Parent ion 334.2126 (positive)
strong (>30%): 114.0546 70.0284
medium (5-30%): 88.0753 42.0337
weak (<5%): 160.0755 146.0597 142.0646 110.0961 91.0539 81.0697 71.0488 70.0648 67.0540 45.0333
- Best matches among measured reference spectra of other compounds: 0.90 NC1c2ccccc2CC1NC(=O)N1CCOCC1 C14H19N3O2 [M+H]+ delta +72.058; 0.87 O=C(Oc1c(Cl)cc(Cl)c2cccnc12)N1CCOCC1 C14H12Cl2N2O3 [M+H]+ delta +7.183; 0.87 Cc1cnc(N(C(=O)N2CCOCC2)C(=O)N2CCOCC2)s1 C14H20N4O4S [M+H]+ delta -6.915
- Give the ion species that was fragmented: [M+H]+
- Best-fit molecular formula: C18H27N3O3
- Characteristic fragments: 91.0539 = benzyl/tropylium
- Annotated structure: O=C(NCC(c1cccc(C)c1)N1CCOCC1)N1CCOCC1
- Instrument: Orbitrap ID-X
- Collision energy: NCE 60
